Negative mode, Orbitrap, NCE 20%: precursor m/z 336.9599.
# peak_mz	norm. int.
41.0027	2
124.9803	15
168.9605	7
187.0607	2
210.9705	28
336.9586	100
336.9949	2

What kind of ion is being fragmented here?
[M-H]-
Which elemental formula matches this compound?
C14H8Cl2N2O2S
Peak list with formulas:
210.9705 C10H5Cl2O-
Compound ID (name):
5-(2,4-dichlorophenyl)-N-(1,3-thiazol-2-yl)furan-2-carboxamide
Inferred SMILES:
O=C(Nc1nccs1)c1ccc(-c2ccc(Cl)cc2Cl)o1
